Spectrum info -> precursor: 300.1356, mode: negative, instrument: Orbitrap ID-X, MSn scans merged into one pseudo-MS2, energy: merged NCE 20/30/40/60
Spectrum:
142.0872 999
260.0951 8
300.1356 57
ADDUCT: [M-H]-
NEUTRAL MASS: 301.1426
FORMULA: C16H19N3O3
FRAGMENTS: 142.0872 C7H12NO2-
SMILES: CC1(C(=O)O)CCCN(C(=O)Cc2cnn3ccccc23)C1
